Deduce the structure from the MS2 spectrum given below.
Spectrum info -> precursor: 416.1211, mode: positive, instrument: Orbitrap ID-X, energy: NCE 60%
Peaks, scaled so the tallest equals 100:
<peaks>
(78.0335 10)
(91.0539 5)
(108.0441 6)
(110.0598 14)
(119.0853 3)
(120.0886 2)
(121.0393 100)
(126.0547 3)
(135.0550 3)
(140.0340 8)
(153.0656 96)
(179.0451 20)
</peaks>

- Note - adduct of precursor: [M+H]+
- Provide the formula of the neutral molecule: C21H16F3N3O3
- Identify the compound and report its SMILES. COc1ccncc1C(=O)NC(=O)Nc1ccc(-c2ccccc2)c(C(F)(F)F)c1
- What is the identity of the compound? S1P1 Agonist III
